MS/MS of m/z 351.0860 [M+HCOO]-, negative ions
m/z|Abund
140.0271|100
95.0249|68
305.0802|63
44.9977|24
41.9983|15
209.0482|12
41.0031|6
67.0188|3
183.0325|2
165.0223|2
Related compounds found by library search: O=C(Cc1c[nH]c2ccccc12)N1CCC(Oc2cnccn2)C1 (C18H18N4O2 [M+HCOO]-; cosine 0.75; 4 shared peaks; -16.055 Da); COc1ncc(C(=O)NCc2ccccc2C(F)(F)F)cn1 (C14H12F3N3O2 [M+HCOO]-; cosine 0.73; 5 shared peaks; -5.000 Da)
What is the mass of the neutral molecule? 306.0884
Anyone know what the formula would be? C14H15ClN4O2
Please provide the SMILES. Cc1c(Cl)cccc1NC(=O)NCCn1ncccc1=O
Which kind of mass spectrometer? Orbitrap ID-X, MSn scans merged into one pseudo-MS2
Which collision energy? merged NCE 15/20/40/60
